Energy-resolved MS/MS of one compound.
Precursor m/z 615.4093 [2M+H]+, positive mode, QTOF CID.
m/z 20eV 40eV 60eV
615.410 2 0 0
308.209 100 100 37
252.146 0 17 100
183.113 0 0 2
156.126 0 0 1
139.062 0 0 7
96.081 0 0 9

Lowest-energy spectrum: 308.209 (C15H26N5O2+) on top. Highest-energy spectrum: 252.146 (C11H18N5O2+) on top.
- Formula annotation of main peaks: 308.209 C15H26N5O2+, 252.146 C11H18N5O2+
- Neutral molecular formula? C15H25N5O2
- Annotated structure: CN1CCC2OCCN(C(=O)c3ncn(C(C)(C)C)n3)C2C1
